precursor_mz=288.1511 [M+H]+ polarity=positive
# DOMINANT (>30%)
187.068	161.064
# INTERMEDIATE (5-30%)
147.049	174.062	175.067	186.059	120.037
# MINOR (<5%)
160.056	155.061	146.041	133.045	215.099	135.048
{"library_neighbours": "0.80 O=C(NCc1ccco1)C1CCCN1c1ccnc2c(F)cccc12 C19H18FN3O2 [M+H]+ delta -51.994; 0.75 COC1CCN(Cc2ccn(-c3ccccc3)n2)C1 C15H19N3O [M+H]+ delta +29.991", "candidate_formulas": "C18H22ClN (-0.9 ppm), C16H18FN3O (+1.5 ppm), C19H17N3 (+5.5 ppm), C11H24F2NO3P (-8.2 ppm), C9H23FN3O4P (+9.8 ppm); 17 CHNOPSFCl formulas within 10 ppm", "formula": "C16H18FN3O", "fragments": "187.068 C11H8FN2+, 186.059 C11H7FN2+, 175.067 C10H8FN2+, 160.056 C10H7FN+, 147.049 C9H6FN+", "groups": "amide, benzene ring, pyridine, pyrrolidine, aryl fluoride", "smiles": "CN(C)C(=O)C1CCCN1c1ccnc2cc(F)ccc12", "instrument": "Bruker timsTOF Pro 2", "collision_energy": "60 eV", "ccs": "162.1"}
